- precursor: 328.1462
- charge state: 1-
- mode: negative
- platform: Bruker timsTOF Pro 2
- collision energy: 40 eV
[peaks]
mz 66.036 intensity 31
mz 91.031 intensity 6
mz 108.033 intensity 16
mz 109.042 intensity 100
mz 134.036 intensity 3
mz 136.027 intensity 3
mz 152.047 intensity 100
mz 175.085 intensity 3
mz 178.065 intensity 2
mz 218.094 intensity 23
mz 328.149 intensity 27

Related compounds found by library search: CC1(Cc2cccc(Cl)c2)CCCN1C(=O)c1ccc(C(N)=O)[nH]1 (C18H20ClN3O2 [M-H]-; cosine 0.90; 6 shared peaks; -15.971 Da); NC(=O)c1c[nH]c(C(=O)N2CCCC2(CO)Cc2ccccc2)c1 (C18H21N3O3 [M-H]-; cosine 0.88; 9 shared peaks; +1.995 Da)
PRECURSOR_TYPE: [M-H]-
From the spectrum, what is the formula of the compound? C18H20FN3O2
Label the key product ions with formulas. 218.094 C11H12N3O2-, 152.047 C6H6N3O2-, 134.036 C6H4N3O-, 108.033 C5H4N2O-
Structure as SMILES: c1(F)cccc(CC2(C)CCCN2C(=O)c2cc(C(N)=O)c[nH]2)c1
